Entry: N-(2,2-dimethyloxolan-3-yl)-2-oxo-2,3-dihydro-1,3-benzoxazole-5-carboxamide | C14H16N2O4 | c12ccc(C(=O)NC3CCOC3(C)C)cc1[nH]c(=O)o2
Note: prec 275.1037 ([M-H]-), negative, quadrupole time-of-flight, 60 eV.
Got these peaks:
{90.011, 3}
{106.006, 2}
{133.017, 91}
{134.025, 100}
{159.020, 26}
{160.039, 3}
{177.029, 2}
